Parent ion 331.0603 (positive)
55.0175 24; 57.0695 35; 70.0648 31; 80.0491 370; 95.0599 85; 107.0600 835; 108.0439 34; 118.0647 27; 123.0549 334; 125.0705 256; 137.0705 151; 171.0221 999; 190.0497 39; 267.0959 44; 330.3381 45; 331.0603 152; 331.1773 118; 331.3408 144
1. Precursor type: [M]+
2. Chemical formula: C13H12F3N3O2S
3. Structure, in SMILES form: N(c1cccc(C(F)(F)F)c1)S(=O)(=O)c1ccc(N)c(N)c1
4. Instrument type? Orbitrap ID-X
5. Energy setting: stepped or merged NCE 20/30/60
